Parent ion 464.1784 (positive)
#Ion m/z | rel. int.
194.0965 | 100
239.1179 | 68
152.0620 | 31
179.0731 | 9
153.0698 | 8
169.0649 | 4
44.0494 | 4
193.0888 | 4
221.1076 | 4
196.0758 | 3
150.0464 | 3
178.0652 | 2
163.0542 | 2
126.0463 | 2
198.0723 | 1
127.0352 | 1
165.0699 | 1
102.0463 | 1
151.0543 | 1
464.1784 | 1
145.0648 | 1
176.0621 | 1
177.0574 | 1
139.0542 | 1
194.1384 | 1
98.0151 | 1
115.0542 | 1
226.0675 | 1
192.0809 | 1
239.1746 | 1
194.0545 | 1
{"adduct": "[M+H]+", "formula": "C26H23F2N3O3", "smiles": "CC(NC(=O)Cc1cc(F)cc(F)c1)C(=O)NC1C(=O)N(C)c2ccccc2-c2ccccc21", "instrument": "Orbitrap ID-X, MSn scans merged into one pseudo-MS2", "collision_energy": "stepped or merged NCE 15/20/40/60"}
